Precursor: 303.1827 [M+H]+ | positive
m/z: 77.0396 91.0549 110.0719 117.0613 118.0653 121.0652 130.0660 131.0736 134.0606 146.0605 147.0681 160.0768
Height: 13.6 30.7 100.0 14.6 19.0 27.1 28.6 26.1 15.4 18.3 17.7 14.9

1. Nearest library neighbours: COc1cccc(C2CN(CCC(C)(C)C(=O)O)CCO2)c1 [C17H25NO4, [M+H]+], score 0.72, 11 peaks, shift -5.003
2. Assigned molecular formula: C16H22N4O2
3. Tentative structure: COc1cccc(C2CN(C(C)c3nc(C)n[nH]3)CCO2)c1
4. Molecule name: 2-(3-methoxyphenyl)-4-[1-(3-methyl-1H-1,2,4-triazol-5-yl)ethyl]morpholine
5. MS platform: Bruker timsTOF Pro 2
6. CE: 60 eV
